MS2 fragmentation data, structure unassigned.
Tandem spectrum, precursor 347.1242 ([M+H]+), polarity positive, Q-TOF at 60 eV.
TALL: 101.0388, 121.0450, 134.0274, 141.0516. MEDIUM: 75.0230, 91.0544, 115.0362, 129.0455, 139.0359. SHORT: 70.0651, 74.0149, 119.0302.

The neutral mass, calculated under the [M+H]+ assumption, is 347.1242 - 1.0073 = 346.1169 Da.
90 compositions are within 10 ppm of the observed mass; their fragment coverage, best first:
C10H18N8O4S -0.7 ppm, 100%
C15H18ClF3N4 -0.8 ppm, 100%
C13H14F4N6O +1.2 ppm, 100%
C15H20F2N2O3S +1.9 ppm, 100%
C16H13F3N6 +4.5 ppm, 100%
Coverage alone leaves C15H20F2N2O3S and C16H13F3N6 tied. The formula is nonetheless C15H20F2N2O3S (+1.9 ppm, RDBE 6).
MS2 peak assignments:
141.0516 C8H7F2+, loss of C7H14N2O3S
139.0359 C8H5F2+, loss of C7H16N2O3S
134.0274 C4H8NO2S+, loss of C11H13F2NO
121.0450 C8H6F+, loss of C7H15FN2O3S
115.0362 C6H5F2+, loss of C9H16N2O3S
101.0388 C8H5+, loss of C7H16F2N2O3S
91.0544 C7H7+, loss of C8H14F2N2O3S; benzyl/tropylium
75.0230 C6H3+, loss of C9H18F2N2O3S
74.0149 C6H2+, loss of C9H19F2N2O3S
Portions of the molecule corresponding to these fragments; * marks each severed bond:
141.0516 *C(C)c1ccc(F)c(F)c1
139.0359 *C(C)c1ccc(F)c(F)c1
134.0274 *CN1CCCS1(=O)=O
115.0362 *c1ccc(F)c(F)c1
With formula C15H20F2N2O3S, the structure that explains the spectrum is CC(c1ccc(F)c(F)c1)N(C)C(=O)CCN1CCCS1(=O)=O.
